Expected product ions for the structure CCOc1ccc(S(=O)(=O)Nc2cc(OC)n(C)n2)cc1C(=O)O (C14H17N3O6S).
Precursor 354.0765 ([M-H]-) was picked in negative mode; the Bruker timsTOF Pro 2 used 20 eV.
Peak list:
High: [141.0014 156.0125 199.0435 266.0610 282.0554]
Mid: [168.9961 185.0274 200.0419 236.0498 251.0375 310.0881]
Low: [126.0667 189.0206 190.0286 243.0325 280.0763 354.0764]
